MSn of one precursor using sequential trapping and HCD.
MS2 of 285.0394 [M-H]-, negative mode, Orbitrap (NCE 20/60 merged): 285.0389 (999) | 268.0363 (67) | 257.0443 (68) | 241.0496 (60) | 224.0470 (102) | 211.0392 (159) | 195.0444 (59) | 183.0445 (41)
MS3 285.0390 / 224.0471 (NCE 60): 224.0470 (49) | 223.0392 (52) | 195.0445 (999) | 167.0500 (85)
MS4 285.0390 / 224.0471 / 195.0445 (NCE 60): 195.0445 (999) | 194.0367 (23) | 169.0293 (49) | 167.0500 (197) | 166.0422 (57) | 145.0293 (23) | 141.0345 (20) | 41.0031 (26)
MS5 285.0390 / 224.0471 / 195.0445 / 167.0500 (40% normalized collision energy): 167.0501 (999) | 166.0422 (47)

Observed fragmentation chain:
C15H9O6-, minus CHO3 gives C14H8O3-, minus CHO gives C13H7O2-, minus CO gives C12H7O-
Q: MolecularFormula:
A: C15H10O6
Q: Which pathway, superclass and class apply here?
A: Polyketides; Polycyclic aromatic polyketides
Q: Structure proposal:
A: c1(CO)cc(O)c2c(c1)C(=O)c1cc(O)cc(O)c1C2=O
Q: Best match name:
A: Citreorosein
